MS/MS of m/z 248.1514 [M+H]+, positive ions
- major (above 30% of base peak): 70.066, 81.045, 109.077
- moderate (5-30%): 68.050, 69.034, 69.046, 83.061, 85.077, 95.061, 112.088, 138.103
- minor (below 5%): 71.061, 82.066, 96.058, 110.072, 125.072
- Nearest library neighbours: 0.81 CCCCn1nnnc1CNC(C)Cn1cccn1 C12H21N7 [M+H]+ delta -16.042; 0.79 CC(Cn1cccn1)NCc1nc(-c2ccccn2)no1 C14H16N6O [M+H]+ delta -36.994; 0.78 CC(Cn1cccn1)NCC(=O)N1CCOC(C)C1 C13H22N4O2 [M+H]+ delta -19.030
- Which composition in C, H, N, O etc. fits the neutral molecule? C12H17N5O
- formula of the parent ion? C12H18N5O+
- Major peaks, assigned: 138.103 C7H12N3+; 112.088 C5H10N3+; 109.077 C6H9N2+; 95.061 C5H7N2+; 83.061 C4H7N2+; 81.045 C4H5N2+; 70.066 C4H8N+; 69.046 C3H5N2+
- Proposed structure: CC(Cn1cccn1)NCc1noc(C2CC2)n1
- Which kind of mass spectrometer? Bruker timsTOF Pro 2
- Energy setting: 40 eV
